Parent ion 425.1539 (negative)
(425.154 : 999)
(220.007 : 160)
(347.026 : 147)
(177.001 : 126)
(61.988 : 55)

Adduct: [M-H]-
Candidate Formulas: C15H22N8O7 (+0.1 ppm), C23H26N2O4S (-0.4 ppm), C18H24ClF5N4 (+0.5 ppm), C16H31F4O4PS (-1.2 ppm), C14H26N4O11 (+3.2 ppm); 100 CHNOPSFCl formulas within 5 ppm
Formula: C23H26N2O4S
Precursor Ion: C23H25N2O4S-
Smiles: COc1cccc(C(CNS(=O)(=O)c2cccc3ccccc23)N2CCOCC2)c1
Instrument: Orbitrap ID-X
Collision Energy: NCE 20%
